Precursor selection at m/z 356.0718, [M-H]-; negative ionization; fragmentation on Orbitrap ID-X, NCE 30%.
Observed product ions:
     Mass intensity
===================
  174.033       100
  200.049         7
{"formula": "C14H16FN3O5S", "precursor_ion": "C14H15FN3O5S-", "fragments": "200.049 C7H10N3O2S-", "smiles": "Cc1cnn(C)c1S(=O)(=O)NCC(Oc1ccc(F)cc1)C(=O)O"}
